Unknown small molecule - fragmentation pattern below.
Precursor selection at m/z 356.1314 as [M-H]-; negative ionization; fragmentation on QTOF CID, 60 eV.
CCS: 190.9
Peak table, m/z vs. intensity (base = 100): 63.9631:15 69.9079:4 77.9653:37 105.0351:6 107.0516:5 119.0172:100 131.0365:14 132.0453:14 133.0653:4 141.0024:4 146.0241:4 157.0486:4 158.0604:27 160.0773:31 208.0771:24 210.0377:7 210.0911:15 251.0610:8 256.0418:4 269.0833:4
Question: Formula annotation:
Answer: C20H23NO3S
Question: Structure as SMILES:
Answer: CC1(S(=O)(=O)NC(c2ccccc2)c2ccc3c(c2)CCCO3)CC1
Question: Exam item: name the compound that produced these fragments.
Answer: N-[(3,4-dihydro-2H-1-benzopyran-6-yl)(phenyl)methyl]-1-methylcyclopropane-1-sulfonamide
